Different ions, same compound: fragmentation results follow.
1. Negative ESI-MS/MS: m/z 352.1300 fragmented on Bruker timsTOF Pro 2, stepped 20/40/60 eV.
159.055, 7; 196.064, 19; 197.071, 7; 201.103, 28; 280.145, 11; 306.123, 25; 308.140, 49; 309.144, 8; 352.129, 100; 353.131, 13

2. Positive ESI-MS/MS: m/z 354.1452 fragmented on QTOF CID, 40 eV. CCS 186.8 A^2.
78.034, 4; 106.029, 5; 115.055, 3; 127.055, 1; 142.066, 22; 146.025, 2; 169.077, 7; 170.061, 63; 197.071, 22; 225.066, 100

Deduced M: 353.1373 from 352.1300 as [M-H]-, 353.1379 from 354.1452 as [M+H]+.
{"formula": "C19H19N3O4", "fragments": "from the [M+H]+ precursor, 225.066 C13H9N2O2+; 197.071 C12H9N2O+; 170.061 C11H8NO+; 169.077 C11H9N2+; 142.066 C10H8N+", "smiles": "O=C(Nc1cccc(C(=O)N2CCCCC2C(=O)O)c1)c1ccccn1"}
